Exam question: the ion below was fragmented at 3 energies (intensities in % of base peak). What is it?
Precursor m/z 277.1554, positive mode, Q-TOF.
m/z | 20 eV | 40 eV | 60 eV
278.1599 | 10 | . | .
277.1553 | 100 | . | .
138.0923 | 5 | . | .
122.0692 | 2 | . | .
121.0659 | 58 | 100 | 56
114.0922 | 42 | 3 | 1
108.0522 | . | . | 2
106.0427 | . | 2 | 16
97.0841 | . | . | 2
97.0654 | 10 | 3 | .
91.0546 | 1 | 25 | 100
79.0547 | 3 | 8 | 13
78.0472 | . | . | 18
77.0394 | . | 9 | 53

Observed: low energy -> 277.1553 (C15H21N2O3+) base peak; high energy -> 91.0546 (C7H7+) base peak.
Which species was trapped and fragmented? [M+H]+
Dominant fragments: 121.0659 C8H9O+, 114.0922 C6H12NO+, 106.0427 C7H6O+, 97.0654 C6H9O+, 91.0546 C7H7+, 79.0547 C6H7+, 78.0472 C6H6+, 77.0394 C6H5+
So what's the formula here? C15H20N2O3
Identify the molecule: 1-[(3-methoxyphenyl)methyl]-3-{7-oxabicyclo[2.2.1]heptan-2-yl}urea
Predicted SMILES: COc1cccc(CNC(=O)NC2CC3CCC2O3)c1
